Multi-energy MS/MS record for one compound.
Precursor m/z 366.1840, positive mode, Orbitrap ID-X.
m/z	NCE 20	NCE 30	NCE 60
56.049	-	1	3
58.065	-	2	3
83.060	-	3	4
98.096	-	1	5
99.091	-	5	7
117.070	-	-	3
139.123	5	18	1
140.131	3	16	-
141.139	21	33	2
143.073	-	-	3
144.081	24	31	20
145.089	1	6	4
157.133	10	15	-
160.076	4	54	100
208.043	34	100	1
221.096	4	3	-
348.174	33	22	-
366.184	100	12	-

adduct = [M+H]+
fragments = 348.174 C18H26N3O2S+, 208.043 C10H10NO2S+, 157.133 C8H17N2O+, 144.081 C10H10N+, 141.139 C8H17N2+, 140.131 C8H16N2+, 139.123 C8H15N2+
formula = C18H27N3O3S
smiles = S(=O)(=O)(c1c(C)n(C)c2ccccc12)N1CCN(CC(C)(C)O)CC1
